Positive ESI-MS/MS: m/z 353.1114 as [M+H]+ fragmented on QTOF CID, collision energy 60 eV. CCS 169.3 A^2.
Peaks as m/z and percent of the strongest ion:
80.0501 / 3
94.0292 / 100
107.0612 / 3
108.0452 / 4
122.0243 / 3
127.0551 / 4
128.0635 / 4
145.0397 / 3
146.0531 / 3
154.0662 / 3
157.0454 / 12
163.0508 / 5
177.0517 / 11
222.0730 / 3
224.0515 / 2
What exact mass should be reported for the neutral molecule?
352.1035
MS2 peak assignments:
222.0730 C12H10F2NO+; 163.0508 C8H7N2O2+; 94.0292 C5H4NO+
To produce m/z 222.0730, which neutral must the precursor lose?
C5H6FNO2
Which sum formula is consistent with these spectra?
C17H15F3N2O3
Rings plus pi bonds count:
10
Deduced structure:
O=C(c1cccc(=O)[nH]1)N1CC(O)CC1c1ccccc1C(F)(F)F
What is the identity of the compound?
6-{4-hydroxy-2-[2-(trifluoromethyl)phenyl]pyrrolidine-1-carbonyl}-1,2-dihydropyridin-2-one
